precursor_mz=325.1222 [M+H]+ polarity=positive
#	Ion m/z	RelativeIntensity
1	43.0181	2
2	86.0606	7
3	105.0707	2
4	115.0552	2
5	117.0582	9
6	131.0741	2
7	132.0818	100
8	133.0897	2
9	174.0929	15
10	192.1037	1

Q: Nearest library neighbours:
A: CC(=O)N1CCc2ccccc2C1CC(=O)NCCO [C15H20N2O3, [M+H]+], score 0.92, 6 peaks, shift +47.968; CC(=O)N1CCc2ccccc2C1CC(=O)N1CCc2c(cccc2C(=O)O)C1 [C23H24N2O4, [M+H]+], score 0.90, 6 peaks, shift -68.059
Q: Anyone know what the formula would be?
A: C15H20N2O4S
Q: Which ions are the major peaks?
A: 174.0929 C11H12NO+, 132.0818 C9H10N+, 117.0582 C8H7N+, 86.0606 C4H8NO+
Q: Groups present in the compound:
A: amide; sulfonamide; benzene ring; morpholine
Q: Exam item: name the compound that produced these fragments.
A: 1-[5-METHYL-6-(MORPHOLINE-4-SULFONYL)-2,3-DIHYDRO-1H-INDOL-1-YL]ETHAN-1-ONE
Q: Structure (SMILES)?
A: c1(S(=O)(=O)N2CCOCC2)cc2c(cc1C)CCN2C(C)=O
Q: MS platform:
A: Orbitrap ID-X
Q: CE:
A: NCE 60%
